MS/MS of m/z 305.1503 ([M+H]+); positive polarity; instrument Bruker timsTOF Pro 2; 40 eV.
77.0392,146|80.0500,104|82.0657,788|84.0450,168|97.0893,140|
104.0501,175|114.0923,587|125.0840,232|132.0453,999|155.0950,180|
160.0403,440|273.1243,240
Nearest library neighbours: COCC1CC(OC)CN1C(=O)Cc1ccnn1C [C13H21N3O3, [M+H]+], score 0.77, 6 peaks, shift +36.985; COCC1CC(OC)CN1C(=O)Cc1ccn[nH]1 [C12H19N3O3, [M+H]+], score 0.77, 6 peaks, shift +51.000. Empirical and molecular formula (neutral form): C16H20N2O4. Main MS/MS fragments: 132.0453 C8H6NO+, 114.0923 C6H12NO+, 82.0657 C5H8N+. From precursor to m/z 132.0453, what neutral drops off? C8H15NO3. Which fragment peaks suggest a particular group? 77.0392 = phenyl. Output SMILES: COCC1CC(OC)CN1C(=O)Cc1noc2ccccc12.
